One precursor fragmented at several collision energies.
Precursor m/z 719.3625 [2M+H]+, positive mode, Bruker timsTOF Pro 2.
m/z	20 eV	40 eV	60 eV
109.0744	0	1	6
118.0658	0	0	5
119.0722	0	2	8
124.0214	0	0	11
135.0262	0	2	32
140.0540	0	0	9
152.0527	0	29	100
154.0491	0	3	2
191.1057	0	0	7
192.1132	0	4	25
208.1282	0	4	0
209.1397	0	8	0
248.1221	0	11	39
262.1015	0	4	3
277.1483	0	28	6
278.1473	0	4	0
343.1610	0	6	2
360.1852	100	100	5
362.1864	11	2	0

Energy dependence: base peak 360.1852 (C18H26N5OS+) at low CE -> 152.0527 (C8H10NS+) at high CE.
Fragments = 360.1852 C18H26N5OS+, 277.1483 C14H21N4S+, 248.1221 C13H18N3S+, 192.1132 C10H14N3O+, 152.0527 C8H10NS+, 135.0262 C8H7S+, 124.0214 C6H6NS+
Formula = C18H25N5OS
Name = (5R,6S)-5-{[(2-cyclobutyl-1,3-thiazol-5-yl)methyl]amino}-6-(1-ethyl-1H-pyrazol-4-yl)piperidin-2-one
Smiles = CCn1cc(C2NC(=O)CCC2NCc2cnc(C3CCC3)s2)cn1
